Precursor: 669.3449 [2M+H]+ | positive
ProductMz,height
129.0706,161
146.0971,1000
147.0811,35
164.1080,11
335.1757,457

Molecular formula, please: C21H22N2O2. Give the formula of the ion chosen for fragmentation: C42H45N4O4+. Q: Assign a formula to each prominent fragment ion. 335.1757 C21H23N2O2+, 147.0811 C10H11O+, 146.0971 C10H12N+, 129.0706 C10H9+. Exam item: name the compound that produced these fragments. 3-{1H,1aH,6H,6aH-cyclopropa[a]inden-1-yl}-1-[1-(2,3-dihydro-1-benzofuran-3-yl)ethyl]urea. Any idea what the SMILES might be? c1ccc2c(c1)C1C(C2)C1NC(=O)NC(C)C1COc2ccccc21. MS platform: Bruker timsTOF Pro 2. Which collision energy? 20/40/60 eV combined. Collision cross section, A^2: 259.6.
